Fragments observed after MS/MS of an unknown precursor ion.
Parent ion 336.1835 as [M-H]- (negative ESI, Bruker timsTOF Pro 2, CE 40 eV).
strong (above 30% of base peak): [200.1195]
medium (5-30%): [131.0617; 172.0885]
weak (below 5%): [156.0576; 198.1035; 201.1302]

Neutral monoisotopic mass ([M-H]-): 336.1835 + 1.0073 = 337.1908 Da
10 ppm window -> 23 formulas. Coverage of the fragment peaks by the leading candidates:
C19H23N5O +1.5 ppm, 100%
C16H24FN5O2 -1.9 ppm, 100%
C17H28N3O2P -3.4 ppm, 100%
C16H27N5OS -8.5 ppm, 100%
C16H33ClNO2P -8.8 ppm, 98%
Result: C19H23N5O (+1.5 ppm, RDBE 11). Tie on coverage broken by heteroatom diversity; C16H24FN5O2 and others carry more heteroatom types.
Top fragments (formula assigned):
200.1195 C12H14N3-, loss of C7H8N2O
198.1035 C12H12N3-, loss of C7H10N2O
172.0885 C10H10N3-, loss of C9H12N2O
156.0576 C9H6N3-, loss of C10H16N2O
131.0617 C8H7N2-, loss of C11H15N3O
Taken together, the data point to Cc1ccc2[nH]c(C3CCCN3C(=O)Cc3c(C)n[nH]c3C)nc2c1 (C19H23N5O).
